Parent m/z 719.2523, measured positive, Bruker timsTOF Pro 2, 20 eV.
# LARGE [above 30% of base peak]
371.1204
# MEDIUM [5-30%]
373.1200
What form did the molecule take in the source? [2M+Na]+. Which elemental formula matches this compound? C18H21FN2O2S. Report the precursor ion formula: C36H42F2N4NaO4S2+.
